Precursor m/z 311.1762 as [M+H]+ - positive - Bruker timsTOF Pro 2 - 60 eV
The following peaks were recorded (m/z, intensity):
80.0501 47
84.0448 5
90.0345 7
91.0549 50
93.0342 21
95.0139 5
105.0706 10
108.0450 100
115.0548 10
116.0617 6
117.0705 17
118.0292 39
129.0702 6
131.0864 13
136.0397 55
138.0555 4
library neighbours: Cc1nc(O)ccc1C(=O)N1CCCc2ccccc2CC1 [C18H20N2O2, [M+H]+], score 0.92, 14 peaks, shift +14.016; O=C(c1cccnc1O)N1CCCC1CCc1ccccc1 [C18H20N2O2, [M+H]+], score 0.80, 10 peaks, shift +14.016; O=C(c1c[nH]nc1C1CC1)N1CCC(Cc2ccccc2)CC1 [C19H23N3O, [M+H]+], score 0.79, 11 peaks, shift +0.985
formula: C19H22N2O2
fragments: 136.0397 C7H6NO2+; 118.0292 C7H4NO+; 108.0450 C6H6NO+; 91.0549 C7H7+; 80.0501 C5H6N+
rdbe: 10
groups: amide, benzene ring, pyridine
smiles: C1CC(c2ccccc2)CCCN1C(=O)c1ccc(O)nc1C
